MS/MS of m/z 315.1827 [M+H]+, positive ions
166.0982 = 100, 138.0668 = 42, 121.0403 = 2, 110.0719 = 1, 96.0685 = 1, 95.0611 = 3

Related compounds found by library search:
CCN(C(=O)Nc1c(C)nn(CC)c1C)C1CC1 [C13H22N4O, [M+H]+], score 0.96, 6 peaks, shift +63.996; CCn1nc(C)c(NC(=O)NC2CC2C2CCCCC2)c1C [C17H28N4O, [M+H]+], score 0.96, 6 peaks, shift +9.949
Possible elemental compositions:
C12H25F3N4S (+0.7 ppm), C9H24ClFN8O (+2.7 ppm), C17H22N4O2 (+3.7 ppm); 26 CHNOPSFCl formulas within 10 ppm
Q: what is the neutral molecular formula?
C17H22N4O2
SMILES:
CCc1ccccc1NC(=O)C(=O)Nc1c(C)nn(CC)c1C
Instrument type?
Bruker timsTOF Pro 2
Which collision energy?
40 eV
CCS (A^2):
186.9
